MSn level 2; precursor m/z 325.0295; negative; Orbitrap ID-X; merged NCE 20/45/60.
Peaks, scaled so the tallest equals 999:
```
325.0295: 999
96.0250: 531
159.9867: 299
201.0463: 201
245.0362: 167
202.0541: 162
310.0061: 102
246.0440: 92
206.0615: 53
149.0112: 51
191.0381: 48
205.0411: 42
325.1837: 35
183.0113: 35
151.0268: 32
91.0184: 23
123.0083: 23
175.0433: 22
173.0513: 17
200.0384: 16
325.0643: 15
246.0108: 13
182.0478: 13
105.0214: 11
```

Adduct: [M-H]-
Formula: C13H11FN2O5S
Smiles: COc1ccc(C(=O)O)cc1NS(=O)(=O)c1cncc(F)c1
